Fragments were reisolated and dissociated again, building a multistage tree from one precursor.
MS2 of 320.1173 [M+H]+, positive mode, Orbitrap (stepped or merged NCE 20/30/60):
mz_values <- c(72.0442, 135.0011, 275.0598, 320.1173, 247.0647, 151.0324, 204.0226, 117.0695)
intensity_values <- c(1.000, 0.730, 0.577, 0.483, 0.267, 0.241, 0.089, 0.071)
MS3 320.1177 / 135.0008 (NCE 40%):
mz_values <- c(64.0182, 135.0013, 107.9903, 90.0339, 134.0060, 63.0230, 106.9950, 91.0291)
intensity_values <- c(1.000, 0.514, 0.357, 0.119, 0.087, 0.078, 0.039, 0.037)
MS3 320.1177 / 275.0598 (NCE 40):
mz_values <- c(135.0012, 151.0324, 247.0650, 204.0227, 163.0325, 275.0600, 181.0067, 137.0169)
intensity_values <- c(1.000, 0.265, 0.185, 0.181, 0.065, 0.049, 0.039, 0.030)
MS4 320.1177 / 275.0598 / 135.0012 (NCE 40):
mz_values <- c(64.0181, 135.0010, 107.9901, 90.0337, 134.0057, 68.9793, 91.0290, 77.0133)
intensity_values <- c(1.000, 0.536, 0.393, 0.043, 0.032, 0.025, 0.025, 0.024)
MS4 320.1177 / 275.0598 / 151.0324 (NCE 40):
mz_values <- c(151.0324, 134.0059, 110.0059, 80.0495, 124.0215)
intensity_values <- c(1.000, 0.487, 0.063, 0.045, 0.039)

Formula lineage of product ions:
C14H18N5O2S+, minus C8H15N3O2 gives C6H3N2S+
C14H18N5O2S+, minus C2H7N gives C12H11N4O2S+, minus C6H8N2O2 gives C6H3N2S+
Question: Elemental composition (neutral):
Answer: C14H17N5O2S
Question: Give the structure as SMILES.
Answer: s1ccc2ncnc(C(=O)N3CCN(C(=O)N(C)C)CC3)c12
